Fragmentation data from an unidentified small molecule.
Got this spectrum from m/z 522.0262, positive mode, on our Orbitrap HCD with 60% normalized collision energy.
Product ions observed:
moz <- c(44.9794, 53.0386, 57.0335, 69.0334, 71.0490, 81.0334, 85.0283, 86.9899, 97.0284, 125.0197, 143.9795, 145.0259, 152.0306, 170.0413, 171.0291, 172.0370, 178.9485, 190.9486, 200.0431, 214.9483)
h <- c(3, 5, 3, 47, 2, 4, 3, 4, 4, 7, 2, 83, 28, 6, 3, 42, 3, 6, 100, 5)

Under [M+H]+, neutral M equals 522.0262 - 1.0073 = 521.0189 Da.
Accurate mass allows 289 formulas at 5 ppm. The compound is C20H16Cl2F3N3O4S (-0.3 ppm, 12 rings plus double bonds).
Explained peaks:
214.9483 C9H5Cl2S+, loss of C11H12F3N3O4
200.0431 C8H5F3N3+, loss of C12H12Cl2O4S
190.9486 C7H5Cl2S+, loss of C13H12F3N3O4
97.0284 C5H5O2+, loss of C15H12Cl2F3N3O2S
86.9899 C3H3OS+, loss of C17H14Cl2F3N3O3
81.0334 C5H5O+, loss of C15H12Cl2F3N3O3S
69.0334 C4H5O+, loss of C16H12Cl2F3N3O3S
53.0386 C4H5+, loss of C16H12Cl2F3N3O4S
44.9794 CHS+, loss of C19H16Cl2F3N3O4
Conclusion: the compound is OCC1OC(Sc2ccc(Cl)c(Cl)c2)C(O)C(n2cc(-c3cc(F)c(F)c(F)c3)nn2)C1O, formula C20H16Cl2F3N3O4S.
